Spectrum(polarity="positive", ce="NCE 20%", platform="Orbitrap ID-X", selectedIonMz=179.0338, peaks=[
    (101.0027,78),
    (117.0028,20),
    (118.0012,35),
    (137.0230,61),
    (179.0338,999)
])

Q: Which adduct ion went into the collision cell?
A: [M+H]+
Q: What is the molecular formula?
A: C9H6O4
Q: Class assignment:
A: Coumarins and derivatives
Q: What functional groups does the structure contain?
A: phenol, benzene ring
Q: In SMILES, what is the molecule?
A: O=c1cc(O)c2ccc(O)cc2o1
Q: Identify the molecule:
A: 4,7-Dihydroxycoumarin
